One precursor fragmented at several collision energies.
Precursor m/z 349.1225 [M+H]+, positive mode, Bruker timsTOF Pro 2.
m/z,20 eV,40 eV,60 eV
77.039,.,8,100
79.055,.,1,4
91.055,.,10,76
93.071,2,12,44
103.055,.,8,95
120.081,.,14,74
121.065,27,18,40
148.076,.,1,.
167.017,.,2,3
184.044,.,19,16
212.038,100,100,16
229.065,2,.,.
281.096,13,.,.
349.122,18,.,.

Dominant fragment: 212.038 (C9H10NO3S+) at low energy, 77.039 (C6H5+) at high energy.
Chemical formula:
C17H20N2O4S
Putative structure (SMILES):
Cc1cc(S(N)(=O)=O)cc(C(=O)N2CCCC2c2ccco2)c1C
